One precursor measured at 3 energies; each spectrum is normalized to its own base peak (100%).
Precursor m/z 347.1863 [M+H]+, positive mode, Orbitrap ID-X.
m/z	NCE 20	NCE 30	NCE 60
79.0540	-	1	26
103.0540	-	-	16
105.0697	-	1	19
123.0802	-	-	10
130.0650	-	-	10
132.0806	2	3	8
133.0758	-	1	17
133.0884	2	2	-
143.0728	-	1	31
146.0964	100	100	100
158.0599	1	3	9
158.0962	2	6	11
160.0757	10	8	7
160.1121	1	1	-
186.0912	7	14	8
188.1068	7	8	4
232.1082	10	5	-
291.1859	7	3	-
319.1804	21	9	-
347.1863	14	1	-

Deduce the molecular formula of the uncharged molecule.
C21H22N4O
SMILES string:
CCc1ccc(-n2nnc(C(=O)N3CCCc4ccccc43)c2C)cc1
